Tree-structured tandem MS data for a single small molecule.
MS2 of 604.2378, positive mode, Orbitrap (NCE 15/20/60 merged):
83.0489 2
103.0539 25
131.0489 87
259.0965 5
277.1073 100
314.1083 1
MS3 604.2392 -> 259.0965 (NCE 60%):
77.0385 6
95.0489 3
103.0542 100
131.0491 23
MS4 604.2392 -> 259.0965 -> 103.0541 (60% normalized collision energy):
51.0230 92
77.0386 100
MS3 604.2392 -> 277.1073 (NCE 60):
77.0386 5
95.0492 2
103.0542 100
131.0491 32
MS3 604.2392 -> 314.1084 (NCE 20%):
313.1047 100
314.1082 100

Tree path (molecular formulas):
C30H38NO12+ -(C15H23NO8)-> C15H15O4+ -(C7H8O4)-> C8H7+
C30H38NO12+ -(C15H21NO7)-> C15H17O5+
{"adduct": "[M+NH4]+", "formula": "C30H34O12", "smiles": "CC1OC(OCC2OC(OC(=O)C=Cc3ccccc3)C(O)C(O)C2O)C(O)C(OC(=O)C=Cc2ccccc2)C1O"}
